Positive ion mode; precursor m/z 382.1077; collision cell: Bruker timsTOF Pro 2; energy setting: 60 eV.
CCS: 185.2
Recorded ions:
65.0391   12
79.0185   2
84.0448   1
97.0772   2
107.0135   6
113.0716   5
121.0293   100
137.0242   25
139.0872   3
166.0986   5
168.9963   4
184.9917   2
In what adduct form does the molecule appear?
[M+H]+
Composition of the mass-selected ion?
C16H20N3O6S+
Predicted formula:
C16H19N3O6S
Substance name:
4-(1,3-dioxaindane-5-sulfonyl)-2-[5-(propan-2-yl)-1,3,4-oxadiazol-2-yl]morpholine
Structural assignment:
CC(C)c1nnc(C2CN(S(=O)(=O)c3ccc4c(c3)OCO4)CCO2)o1
